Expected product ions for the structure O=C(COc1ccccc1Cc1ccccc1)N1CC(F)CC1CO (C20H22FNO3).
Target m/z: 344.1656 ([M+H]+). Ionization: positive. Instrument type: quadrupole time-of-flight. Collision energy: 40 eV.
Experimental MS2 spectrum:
strong (>30%): 91.055 [C7H7+]
medium (5-30%): 102.072 [C5H9FN+] 130.067 [C6H9FNO+] 132.083 [C6H11FNO+] 143.076 [C7H10FNO+]
weak (<5%): 80.050 82.065 [C5H8N+] 101.064 [C5H8FN+] 107.050 119.050 [C8H7O+] 120.083 [C5H11FNO+] 121.065 [C8H9O+] 160.078 [C7H11FNO2+] 179.086 197.097 [C14H13O+] 235.100 [C13H14FNO2+]
CCS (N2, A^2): 176.3
